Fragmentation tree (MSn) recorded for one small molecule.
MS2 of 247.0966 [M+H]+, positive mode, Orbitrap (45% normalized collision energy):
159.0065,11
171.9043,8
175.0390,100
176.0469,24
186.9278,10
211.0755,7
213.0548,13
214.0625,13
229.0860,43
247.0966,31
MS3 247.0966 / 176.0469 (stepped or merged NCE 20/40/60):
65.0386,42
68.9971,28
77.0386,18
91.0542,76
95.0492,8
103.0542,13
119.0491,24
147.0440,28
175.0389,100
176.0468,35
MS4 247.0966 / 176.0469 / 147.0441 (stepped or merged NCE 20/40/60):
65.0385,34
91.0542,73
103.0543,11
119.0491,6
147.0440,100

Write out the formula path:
C14H15O4+, minus C4H7O gives C10H8O3+, minus CHO gives C9H7O2+
Formula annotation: C14H14O4
Compound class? Coumarins and derivatives / Furanocoumarins
Can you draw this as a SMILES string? c12cc3c(cc1ccc(=O)o2)CC(C(C)(C)O)O3
Compound: Nodakenetin
Reported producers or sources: Angelica gigas, Angelica decursiva and 52 more
